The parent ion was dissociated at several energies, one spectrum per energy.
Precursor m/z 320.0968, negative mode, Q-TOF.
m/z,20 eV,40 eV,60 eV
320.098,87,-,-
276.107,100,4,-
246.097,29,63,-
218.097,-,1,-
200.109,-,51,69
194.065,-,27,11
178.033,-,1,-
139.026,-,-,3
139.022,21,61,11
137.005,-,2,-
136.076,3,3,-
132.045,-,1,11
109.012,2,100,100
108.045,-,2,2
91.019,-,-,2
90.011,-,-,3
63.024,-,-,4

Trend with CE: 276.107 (C15H18NO2S-) dominant early, 109.012 (C6H5S-) dominant late.
{"adduct": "[M-H]-", "fragments": "276.107 C15H18NO2S-, 246.097 C14H16NOS-, 194.065 C10H12NOS-, 139.022 C7H7OS-, 132.045 C8H6NO-, 109.012 C6H5S-", "formula": "C16H19NO4S", "smiles": "O=C(O)C1C2CCCC2CN1C(=O)c1cc2c(s1)CCOC2", "name": "2-{4H,6H,7H-thieno[3,2-c]pyran-2-carbonyl}-octahydrocyclopenta[c]pyrrole-1-carboxylic acid"}
